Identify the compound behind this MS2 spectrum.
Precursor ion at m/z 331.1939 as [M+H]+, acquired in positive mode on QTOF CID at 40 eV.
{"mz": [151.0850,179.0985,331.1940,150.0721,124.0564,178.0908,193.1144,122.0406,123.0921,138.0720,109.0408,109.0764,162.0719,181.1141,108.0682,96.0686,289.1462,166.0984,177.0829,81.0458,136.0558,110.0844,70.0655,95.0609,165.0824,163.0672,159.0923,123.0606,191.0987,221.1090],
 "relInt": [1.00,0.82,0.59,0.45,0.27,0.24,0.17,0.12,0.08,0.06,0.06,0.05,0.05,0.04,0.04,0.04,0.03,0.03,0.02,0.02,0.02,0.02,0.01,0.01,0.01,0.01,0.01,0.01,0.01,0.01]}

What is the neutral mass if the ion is [M+H]+? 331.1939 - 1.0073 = 330.1866 Da.
Accurate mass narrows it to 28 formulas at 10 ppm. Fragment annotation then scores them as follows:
C15H24F2N4O2 -0.3 ppm, 69%
C16H28FN2O2P -1.9 ppm, 68%
C18H23FN4O +3.1 ppm, 71%
C11H20F2N10 +7.8 ppm, 70%
C13H26N6O2S +8.6 ppm, 70%
Under C18H23FN4O, m/z 166.0984 reads as C8H12N3O+; under C11H20F2N10 it has no valid formula.
Selected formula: C18H23FN4O (error +3.1 ppm, RDBE 9).
Observed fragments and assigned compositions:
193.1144 C11H14FN2+, loss of C7H10N2O
179.0985 C10H12FN2+, loss of C8H12N2O
178.0908 C10H11FN2+, loss of C8H13N2O
150.0721 C9H9FN+, loss of C9H15N3O
124.0564 C7H7FN+, loss of C11H17N3O
Structural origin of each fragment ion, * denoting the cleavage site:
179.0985 *N1CCN(c2ccccc2F)CC1
178.0908 *N1CCN(c2ccccc2F)CC1
Spectrum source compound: CC(C)c1nccn1CC(=O)N1CCN(c2ccccc2F)CC1, C18H23FN4O.
